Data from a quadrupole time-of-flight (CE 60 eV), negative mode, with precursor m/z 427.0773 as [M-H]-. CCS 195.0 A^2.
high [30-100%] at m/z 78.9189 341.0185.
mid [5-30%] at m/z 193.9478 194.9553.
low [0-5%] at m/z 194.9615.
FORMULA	C20H21BrN4O2
PRECURSOR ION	C20H20BrN4O2-
RDBE	12
SMILES	O=C(NCc1cccc(CN2CCOCC2)c1)c1cc(Br)cc2[nH]cnc12
NAME	6-bromo-N-({3-[(morpholin-4-yl)methyl]phenyl}methyl)-1H-1,3-benzodiazole-4-carboxamide
